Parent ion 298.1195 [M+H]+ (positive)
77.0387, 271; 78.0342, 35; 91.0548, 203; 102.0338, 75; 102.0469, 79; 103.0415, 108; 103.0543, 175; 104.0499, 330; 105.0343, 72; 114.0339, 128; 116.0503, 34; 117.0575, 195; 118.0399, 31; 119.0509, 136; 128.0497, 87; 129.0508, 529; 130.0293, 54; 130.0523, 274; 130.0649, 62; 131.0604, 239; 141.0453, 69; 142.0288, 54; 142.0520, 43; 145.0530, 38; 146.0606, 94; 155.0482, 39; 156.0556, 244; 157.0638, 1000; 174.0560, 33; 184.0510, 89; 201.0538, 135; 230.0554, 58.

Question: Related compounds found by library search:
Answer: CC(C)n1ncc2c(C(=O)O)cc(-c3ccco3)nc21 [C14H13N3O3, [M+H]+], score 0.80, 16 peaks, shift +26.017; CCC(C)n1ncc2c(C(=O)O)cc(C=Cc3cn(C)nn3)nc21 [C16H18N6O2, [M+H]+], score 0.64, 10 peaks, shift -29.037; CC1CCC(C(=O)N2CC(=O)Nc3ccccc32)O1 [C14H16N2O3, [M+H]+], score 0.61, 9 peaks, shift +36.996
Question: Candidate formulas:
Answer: C10H21Cl2N5O (-0.3 ppm), C16H15N3O3 (+3.0 ppm), C11H16ClN7O (+5.8 ppm); 31 CHNOPSFCl formulas within 10 ppm
Question: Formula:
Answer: C16H15N3O3
Question: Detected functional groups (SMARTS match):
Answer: carboxylic acid, pyridine, furan, pyrazole
Question: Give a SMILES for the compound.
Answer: O=C(O)c1cc(-c2ccco2)nc2c1cnn2C1CCCC1
Question: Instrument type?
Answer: Bruker timsTOF Pro 2
Question: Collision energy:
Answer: 60 eV
Question: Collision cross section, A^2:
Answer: 169.0
